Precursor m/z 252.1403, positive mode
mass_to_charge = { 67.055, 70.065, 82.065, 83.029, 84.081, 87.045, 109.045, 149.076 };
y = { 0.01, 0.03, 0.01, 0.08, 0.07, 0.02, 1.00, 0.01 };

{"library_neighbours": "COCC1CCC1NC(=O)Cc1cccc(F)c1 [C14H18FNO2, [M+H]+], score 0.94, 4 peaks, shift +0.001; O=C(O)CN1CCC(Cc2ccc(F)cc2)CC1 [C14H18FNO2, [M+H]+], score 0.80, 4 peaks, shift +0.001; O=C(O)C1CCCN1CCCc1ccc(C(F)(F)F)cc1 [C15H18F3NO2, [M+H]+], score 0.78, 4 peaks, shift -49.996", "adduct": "[M+H]+", "candidate_formulas": "C14H18FNO2 (+3.5 ppm), C14H21NOS (-5.4 ppm), C9H19ClFN5 (+6.9 ppm), C17H17NO (+8.0 ppm), C11H22FNO2S (-10.0 ppm); 8 CHNOPSFCl formulas within 10 ppm", "formula": "C14H18FNO2", "fragments": "109.045 C7H6F+; 84.081 C5H10N+; 70.065 C4H8N+", "smiles": "O=C(O)CCCN(Cc1cccc(F)c1)C1CC1", "name": "4-{cyclopropyl[(3-fluorophenyl)methyl]amino}butanoic acid", "instrument": "Bruker timsTOF Pro 2", "collision_energy": "40 eV", "ccs": "152.5"}
